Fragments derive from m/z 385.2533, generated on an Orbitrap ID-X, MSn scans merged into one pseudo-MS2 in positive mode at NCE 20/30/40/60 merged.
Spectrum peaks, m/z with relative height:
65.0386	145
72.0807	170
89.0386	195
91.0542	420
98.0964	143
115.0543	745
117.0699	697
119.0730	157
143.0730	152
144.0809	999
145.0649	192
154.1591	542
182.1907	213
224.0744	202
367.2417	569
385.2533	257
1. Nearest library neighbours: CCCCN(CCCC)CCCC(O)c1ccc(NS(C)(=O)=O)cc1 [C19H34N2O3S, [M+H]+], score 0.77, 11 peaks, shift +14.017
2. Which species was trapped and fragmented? [M+H]+
3. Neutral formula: C20H36N2O3S
4. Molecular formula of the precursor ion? C20H37N2O3S+
5. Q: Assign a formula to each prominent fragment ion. 367.2417 C20H35N2O2S+; 154.1591 C10H20N+; 144.0809 C10H10N+; 117.0699 C9H9+; 115.0543 C9H7+
6. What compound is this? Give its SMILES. N(CC)(CCCCCCC)CCCC(O)c1ccc(NS(C)(=O)=O)cc1
7. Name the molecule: Ibutilide
